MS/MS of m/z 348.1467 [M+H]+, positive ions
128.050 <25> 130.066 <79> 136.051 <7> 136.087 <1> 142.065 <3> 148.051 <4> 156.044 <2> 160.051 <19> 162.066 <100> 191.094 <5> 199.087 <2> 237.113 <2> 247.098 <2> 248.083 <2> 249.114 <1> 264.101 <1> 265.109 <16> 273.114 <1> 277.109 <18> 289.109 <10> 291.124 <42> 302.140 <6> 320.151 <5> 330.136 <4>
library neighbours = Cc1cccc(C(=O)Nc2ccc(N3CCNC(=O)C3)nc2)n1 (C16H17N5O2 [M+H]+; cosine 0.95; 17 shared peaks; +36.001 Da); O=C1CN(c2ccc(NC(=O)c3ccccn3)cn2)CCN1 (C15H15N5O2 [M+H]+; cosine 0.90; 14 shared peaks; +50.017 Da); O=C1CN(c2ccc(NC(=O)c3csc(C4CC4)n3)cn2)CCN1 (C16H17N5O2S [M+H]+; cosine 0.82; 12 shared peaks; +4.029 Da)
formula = C19H17N5O2
fragments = 291.124 C17H15N4O+, 162.066 C8H8N3O+, 160.051 C8H6N3O+, 130.066 C9H8N+, 128.050 C9H6N+
smiles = O=C1CN(c2ccc(NC(=O)c3ccc4ccccc4n3)cn2)CCN1
instrument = Bruker timsTOF Pro 2
collision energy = 40 eV
